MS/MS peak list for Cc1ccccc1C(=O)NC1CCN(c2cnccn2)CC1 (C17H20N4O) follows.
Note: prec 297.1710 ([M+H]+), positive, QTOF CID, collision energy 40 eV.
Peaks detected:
intense (30-100%): 119.0503; 91.0552
moderate (5-30%): 108.0567
faint (0-5%): 134.0724; 162.1039
CCS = 170.5
